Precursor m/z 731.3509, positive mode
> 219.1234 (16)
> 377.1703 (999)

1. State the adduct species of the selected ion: [2M+Na]+
2. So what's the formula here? C18H22N6O2
3. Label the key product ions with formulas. 377.1703 C18H22N6NaO2+
4. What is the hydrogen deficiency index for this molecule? 11
5. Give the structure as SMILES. COC1CC(Cn2ccc(N)n2)N(C(=O)Cn2cc3ccccc3n2)C1
6. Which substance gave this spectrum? 1-[(2S,4R)-2-[(3-amino-1H-pyrazol-1-yl)methyl]-4-methoxypyrrolidin-1-yl]-2-(2H-indazol-2-yl)ethan-1-one
7. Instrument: Bruker timsTOF Pro 2
8. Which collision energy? 40 eV
9. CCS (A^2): 252.5
